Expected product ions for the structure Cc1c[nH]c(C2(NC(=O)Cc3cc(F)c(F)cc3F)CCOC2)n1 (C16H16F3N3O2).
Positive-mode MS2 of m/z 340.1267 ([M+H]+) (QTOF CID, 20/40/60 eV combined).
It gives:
- 95.0611 10
- 109.0766 10
- 121.0766 10
- 122.0841 8
- 123.0559 21
- 123.0923 39
- 151.0872 100
- 340.1276 62
CCS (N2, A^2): 175.2
